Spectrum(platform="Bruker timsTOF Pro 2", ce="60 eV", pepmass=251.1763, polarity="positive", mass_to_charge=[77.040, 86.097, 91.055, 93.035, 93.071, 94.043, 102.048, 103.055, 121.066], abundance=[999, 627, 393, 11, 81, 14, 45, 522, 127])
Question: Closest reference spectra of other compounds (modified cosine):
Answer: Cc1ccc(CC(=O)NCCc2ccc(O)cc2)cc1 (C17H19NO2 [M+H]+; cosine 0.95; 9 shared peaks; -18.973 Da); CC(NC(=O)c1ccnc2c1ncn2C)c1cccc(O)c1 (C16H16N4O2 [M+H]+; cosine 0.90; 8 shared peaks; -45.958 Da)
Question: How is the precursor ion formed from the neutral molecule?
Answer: [M+H]+
Question: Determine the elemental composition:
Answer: C14H22N2O2
Question: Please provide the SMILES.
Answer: c1c(O)cccc1C(C)NC(=O)CN(CC)CC
Question: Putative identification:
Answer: 2-(diethylamino)-N-[1-(3-hydroxyphenyl)ethyl]acetamide
